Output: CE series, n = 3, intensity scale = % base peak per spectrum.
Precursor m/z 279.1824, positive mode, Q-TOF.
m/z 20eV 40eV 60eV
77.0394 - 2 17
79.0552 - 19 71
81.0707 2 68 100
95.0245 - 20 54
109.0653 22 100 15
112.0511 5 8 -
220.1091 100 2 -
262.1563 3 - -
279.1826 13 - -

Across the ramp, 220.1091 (C11H14N3O2+) is the base peak at the low end and 81.0707 (C6H9+) at the high end.
adduct	[M+H]+
formula	C14H22N4O2
smiles	CC(C)n1nccc1C(=O)NC1CCCCC1C(N)=O
name	N-(2-carbamoylcyclohexyl)-1-(propan-2-yl)-1H-pyrazole-5-carboxamide
